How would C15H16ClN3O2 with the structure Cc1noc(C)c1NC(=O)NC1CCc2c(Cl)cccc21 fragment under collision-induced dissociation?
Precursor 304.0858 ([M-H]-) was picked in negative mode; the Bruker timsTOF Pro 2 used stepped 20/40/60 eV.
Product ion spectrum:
111.021: 0.05; 112.028: 0.12; 113.035: 0.06; 138.031: 0.02; 164.027: 0.40; 192.020: 0.06; 263.060: 1.00; 289.064: 0.18; 304.085: 0.04
